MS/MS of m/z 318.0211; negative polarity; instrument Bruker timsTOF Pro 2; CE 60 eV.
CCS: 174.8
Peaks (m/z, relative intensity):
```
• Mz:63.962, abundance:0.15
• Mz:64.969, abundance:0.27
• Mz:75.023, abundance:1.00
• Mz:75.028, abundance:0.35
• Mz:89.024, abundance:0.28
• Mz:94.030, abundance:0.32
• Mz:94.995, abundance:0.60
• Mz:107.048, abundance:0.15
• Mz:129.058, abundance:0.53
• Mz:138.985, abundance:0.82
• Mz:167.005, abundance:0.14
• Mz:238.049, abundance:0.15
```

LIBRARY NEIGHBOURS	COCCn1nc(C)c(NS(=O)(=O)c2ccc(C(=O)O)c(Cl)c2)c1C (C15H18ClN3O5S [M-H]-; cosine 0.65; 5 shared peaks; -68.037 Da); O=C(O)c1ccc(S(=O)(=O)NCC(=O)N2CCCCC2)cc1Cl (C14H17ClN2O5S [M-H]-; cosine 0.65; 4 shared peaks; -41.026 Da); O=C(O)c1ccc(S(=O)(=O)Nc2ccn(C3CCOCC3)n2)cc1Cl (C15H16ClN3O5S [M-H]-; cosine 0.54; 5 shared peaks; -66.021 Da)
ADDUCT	[M-H]-
FORMULA	C12H14ClNO5S
SMILES	CC1(CNS(=O)(=O)c2ccc(C(=O)O)c(Cl)c2)COC1
